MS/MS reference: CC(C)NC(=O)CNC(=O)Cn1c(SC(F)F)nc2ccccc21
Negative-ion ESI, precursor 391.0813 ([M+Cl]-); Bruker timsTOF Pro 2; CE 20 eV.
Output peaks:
tall, > 30 %:
271.1210 [C14H15N4O2-]
medium, 5–30 %:
82.9781 [CHF2S-], 305.1072 [C14H17N4O2S-], 391.0827
CCS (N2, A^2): 185.5
